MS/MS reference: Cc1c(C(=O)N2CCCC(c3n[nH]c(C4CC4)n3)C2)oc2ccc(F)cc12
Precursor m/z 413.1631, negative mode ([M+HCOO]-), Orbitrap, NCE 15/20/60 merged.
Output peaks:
#MZ|Abund
367.157|100
217.110|5
191.131|22
189.115|7
149.041|7
122.072|8
121.046|15
41.998|5
